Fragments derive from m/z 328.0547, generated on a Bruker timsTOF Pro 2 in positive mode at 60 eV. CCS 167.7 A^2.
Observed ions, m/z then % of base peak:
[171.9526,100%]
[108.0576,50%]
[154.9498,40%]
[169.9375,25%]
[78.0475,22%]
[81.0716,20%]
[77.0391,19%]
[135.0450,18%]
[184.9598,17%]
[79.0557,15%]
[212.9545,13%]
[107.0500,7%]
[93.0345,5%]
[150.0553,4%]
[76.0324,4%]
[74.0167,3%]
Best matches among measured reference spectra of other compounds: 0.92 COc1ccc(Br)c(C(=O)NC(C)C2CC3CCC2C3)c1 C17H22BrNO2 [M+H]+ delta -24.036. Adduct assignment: [M+H]+. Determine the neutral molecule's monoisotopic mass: 327.0470. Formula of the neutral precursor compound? C14H18BrNO3. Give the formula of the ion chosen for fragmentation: C14H19BrNO3+. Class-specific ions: 135.0450 = methylenedioxybenzyl or methoxybenzoyl, 77.0391 = phenyl. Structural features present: amide, alcohol, methoxy, benzene ring, aryl bromide. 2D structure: COc1ccc(Br)c(C(=O)NC2CCC(O)CC2)c1.
